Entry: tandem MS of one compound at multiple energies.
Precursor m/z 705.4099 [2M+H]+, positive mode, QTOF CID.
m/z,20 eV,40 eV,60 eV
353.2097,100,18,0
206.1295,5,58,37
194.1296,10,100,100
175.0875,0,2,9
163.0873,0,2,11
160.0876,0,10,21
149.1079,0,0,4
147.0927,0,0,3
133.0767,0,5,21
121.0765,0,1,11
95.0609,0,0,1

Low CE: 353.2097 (C19H25N6O+) most intense. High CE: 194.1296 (C10H16N3O+) most intense.
{"fragments": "353.2097 C19H25N6O+; 206.1295 C11H16N3O+; 194.1296 C10H16N3O+; 163.0873 C9H11N2O+; 160.0876 C9H10N3+; 133.0767 C8H9N2+; 121.0765 C7H9N2+", "formula": "C19H24N6O", "smiles": "Cc1cc(C)c(C#N)c(NCC2CCC(=O)N(C)C2c2cnn(C)c2)n1"}
